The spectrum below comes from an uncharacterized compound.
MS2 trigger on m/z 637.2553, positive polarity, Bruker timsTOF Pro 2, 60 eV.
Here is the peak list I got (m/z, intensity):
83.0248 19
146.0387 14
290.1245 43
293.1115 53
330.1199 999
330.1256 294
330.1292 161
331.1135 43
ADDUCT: [2M+Na]+
FORMULA: C15H18FN3O3
SMILES: O=C1NCCN1c1ccc(C(=O)N2CC(F)CC2CO)cc1
